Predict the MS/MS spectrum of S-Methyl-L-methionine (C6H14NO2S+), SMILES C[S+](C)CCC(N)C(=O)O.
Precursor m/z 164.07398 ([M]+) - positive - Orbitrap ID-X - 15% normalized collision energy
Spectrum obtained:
s, 30-100%:
102.05457 [C4H8NO2+]
m, 5-30%:
56.04920 [C3H6N+] 74.02331 [C2H4NO2+] 74.05966 [C3H8NO+]
w, 0-5%:
84.04402 [C4H6NO+] 164.07360 [C6H14NO2S+]
